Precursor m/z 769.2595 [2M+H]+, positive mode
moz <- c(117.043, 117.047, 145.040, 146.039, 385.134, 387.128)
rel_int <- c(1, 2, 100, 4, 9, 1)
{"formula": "C19H20N4O3S", "precursor_ion": "C38H41N8O6S2+", "fragments": "145.040 C8H5N2O+", "smiles": "C(=O)(c1ccc2[nH]cnc2c1)N1CCC(NS(=O)(=O)c2ccccc2)CC1", "instrument": "Bruker timsTOF Pro 2", "collision_energy": "60 eV", "ccs": "259.0"}
